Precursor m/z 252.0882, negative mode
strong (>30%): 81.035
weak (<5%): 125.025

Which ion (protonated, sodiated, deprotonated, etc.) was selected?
[M-H]-
Molecular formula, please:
C12H15NO5
Predicted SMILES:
Cc1ccc(C(=O)N2CCOC(CC(=O)O)C2)o1
Which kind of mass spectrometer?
Bruker timsTOF Pro 2
Collision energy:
40 eV
Collision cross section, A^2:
159.9
